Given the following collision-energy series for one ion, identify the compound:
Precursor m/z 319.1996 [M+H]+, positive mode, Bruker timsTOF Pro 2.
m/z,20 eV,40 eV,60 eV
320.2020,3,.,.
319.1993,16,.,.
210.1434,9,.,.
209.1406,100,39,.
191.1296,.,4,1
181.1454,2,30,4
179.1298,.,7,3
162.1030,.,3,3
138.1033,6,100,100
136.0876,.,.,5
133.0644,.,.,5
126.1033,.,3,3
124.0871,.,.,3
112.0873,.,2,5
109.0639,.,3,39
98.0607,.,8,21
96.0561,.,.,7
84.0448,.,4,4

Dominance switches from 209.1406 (C10H17N4O+) to 138.1033 (C7H12N3+) across the collision energy range.
- Can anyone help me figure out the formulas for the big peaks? 209.1406 C10H17N4O+; 181.1454 C9H17N4+; 138.1033 C7H12N3+; 98.0607 C5H8NO+
- Formula: C14H22N8O
- Please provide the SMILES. CCCc1n[nH]c(C2CN(Cc3nnnn3C3CC3)CCO2)n1
